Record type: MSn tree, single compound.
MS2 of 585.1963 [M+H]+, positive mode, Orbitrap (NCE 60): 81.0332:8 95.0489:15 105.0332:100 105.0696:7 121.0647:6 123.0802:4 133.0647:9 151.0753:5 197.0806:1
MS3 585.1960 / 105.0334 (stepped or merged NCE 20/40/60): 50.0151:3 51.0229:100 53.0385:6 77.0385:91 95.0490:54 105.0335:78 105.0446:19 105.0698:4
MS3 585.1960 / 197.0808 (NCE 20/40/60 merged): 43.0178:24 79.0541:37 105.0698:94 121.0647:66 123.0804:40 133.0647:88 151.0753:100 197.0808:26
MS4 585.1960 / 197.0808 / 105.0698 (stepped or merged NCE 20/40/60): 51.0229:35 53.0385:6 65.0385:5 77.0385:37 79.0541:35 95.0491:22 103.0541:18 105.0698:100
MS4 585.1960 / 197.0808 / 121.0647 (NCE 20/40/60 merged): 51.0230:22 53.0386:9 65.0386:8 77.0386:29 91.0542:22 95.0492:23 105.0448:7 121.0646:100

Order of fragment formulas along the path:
C30H33O12+, minus C23H28O11 gives C7H5O+
C30H33O12+, minus C20H20O8 gives C10H13O4+, minus C2H4O4 gives C8H9+
C30H33O12+, minus C20H20O8 gives C10H13O4+, minus C2H4O3 gives C8H9O+
Formula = C30H32O12
Class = Lipids and lipid-like molecules > Prenol lipids
Np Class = Terpenoids; Monoterpenoids; Pinane monoterpenoids
Smiles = C1(COC(=O)c2ccccc2)OC(OC23CC4C(O)CC2(C)OC(=O)C43COC(=O)c2ccccc2)C(O)C(O)C1O
Name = Benzoylalbiflorin
